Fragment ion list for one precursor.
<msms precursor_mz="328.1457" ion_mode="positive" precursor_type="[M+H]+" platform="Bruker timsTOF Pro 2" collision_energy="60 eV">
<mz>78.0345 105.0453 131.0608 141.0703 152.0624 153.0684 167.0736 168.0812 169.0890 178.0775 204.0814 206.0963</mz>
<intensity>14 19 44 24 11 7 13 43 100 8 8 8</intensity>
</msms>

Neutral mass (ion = [M+H]+): 328.1457 - 1.0073 = 327.1384 Da.
Elemental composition C21H17N3O (+3.9 ppm, RDBE 15), picked from 41 formulas within 10 ppm.
Formulas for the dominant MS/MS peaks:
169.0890 C12H11N+, loss of C9H7N2O
168.0812 C12H10N+, loss of C9H8N2O
167.0736 C12H9N+, loss of C9H9N2O
153.0684 C12H9+, loss of C9H9N3O
152.0624 C12H8+, loss of C9H10N3O
131.0608 C8H7N2+, loss of C13H11NO
Interpreted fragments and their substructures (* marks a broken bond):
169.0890 *Nc1ccc(-c2ccccc2)cc1
168.0812 *Nc1ccc(-c2ccccc2)cc1
167.0736 *Nc1ccc(-c2ccccc2)cc1
153.0684 *c1ccc(-c2ccccc2)cc1
Solution: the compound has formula C21H17N3O and SMILES O=c1cc(CNc2ccc(-c3ccccc3)cc2)nc2ccccn12.
